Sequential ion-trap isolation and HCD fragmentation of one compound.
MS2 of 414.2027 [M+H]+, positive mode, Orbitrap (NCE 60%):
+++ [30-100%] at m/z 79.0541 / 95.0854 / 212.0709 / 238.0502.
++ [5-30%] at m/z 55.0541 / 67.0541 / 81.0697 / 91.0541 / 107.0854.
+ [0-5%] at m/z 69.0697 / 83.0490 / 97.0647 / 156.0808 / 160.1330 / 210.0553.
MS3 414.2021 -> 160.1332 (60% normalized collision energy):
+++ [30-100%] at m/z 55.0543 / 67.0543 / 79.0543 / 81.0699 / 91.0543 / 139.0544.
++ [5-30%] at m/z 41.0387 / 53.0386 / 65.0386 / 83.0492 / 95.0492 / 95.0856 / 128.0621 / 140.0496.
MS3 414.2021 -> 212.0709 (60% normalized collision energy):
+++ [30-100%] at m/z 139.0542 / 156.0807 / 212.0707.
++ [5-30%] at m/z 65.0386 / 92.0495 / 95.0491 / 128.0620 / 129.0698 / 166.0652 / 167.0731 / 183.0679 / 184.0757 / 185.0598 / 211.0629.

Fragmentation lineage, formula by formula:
C22H28N3O5+ -(C14H10N2O3)-> C8H18NO2+
C22H28N3O5+ -(C9H18N2O3)-> C13H10NO2+
- Anyone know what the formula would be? C22H27N3O5
- Which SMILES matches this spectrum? NC(=O)c1ccccc1Oc1ccc(NC(=O)NC(CCO)C2CCOCC2)cc1
